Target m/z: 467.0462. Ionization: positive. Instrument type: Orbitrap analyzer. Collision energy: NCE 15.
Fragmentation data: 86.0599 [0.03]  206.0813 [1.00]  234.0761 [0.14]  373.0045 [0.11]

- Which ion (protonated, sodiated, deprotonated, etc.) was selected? [M+H]+
- Suggest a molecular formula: C19H19IN2O4
- Canonical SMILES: Cc1cc(I)ccc1NC(=O)C1CC(O)CN1C(=O)Oc1ccccc1
